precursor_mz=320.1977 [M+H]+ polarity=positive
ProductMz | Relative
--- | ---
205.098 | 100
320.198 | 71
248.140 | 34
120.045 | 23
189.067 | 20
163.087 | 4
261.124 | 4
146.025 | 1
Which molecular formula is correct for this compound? C17H25N3O3. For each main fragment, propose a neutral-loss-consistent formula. 261.124 C14H17N2O3+; 248.140 C13H18N3O2+; 205.098 C11H13N2O2+; 189.067 C10H9N2O2+; 163.087 C9H11N2O+; 120.045 C7H6NO+. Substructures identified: amide; urea; benzene ring; morpholine. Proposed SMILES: CC(C)NC(=O)Nc1ccc(C(=O)N2CCOCC2(C)C)cc1. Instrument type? Bruker timsTOF Pro 2. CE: 20 eV. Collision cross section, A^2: 187.6.
